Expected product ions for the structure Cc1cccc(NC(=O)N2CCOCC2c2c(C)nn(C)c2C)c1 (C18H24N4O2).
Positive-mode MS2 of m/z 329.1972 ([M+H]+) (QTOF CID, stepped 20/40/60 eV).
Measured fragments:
high, 30-100%: 86.060 / 111.092 / 122.060 / 149.071 / 329.197
mid, 5-30%: 153.102 / 177.103 / 196.144
